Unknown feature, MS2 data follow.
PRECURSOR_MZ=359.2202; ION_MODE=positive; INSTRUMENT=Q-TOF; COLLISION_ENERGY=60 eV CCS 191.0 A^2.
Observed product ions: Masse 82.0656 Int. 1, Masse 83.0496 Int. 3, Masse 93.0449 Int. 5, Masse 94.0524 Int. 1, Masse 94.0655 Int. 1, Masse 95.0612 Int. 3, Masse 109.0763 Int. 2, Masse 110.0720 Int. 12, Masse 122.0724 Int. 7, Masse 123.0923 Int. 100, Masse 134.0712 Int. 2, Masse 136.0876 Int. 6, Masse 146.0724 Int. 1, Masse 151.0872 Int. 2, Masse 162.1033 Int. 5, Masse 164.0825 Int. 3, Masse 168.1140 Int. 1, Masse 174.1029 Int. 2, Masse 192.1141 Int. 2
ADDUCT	[M+H]+
FORMULA	C18H26N6O2
SMILES	Cc1nccc(NC2COCCC2NC(=O)Cc2c(C)nn(C)c2C)n1
